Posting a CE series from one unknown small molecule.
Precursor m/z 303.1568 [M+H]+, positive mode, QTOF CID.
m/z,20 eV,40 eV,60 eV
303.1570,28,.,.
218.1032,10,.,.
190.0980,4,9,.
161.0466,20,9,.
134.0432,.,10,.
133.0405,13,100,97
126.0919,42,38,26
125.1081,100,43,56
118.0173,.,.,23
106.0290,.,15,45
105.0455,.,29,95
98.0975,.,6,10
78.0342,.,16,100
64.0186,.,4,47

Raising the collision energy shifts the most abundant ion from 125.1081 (C7H13N2+) to 78.0342 (C5H4N+).
Note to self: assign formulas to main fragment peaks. 218.1032 C10H12N5O+; 161.0466 C7H5N4O+; 133.0405 C7H5N2O+; 126.0919 C7H12NO+; 125.1081 C7H13N2+; 106.0290 C6H4NO+; 105.0455 C6H5N2+; 98.0975 C6H12N+. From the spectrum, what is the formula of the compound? C14H18N6O2. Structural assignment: CC(CN1CCCC1=O)NC(=O)c1cnc2c(c1)nnn2C. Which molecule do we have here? 3-methyl-N-[1-(2-oxopyrrolidin-1-yl)propan-2-yl]-3H-[1,2,3]triazolo[4,5-b]pyridine-6-carboxamide.
